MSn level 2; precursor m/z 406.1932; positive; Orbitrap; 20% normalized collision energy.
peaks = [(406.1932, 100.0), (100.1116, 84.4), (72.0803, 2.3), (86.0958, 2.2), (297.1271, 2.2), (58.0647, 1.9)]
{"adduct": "[M+H]+", "formula": "C26H28ClNO", "fragments": "100.1116 C6H14N+", "class": "Stilbenes", "smiles": "CCN(CC)CCOc1ccc(C(=C(Cl)c2ccccc2)c2ccccc2)cc1", "name": "Enclomiphene"}
